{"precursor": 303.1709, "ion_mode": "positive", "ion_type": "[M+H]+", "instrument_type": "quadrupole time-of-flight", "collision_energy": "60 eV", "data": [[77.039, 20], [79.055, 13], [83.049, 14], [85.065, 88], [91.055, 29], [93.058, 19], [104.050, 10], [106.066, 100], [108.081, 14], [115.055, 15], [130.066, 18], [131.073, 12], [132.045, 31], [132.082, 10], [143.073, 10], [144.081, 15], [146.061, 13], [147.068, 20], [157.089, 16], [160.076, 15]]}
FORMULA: C17H22N2O3
SMILES: CC1(C(=O)Nc2cccc(CN3CCCC3=O)c2)CCCO1
NAME: 2-methyl-N-{3-[(2-oxopyrrolidin-1-yl)methyl]phenyl}oxolane-2-carboxamide
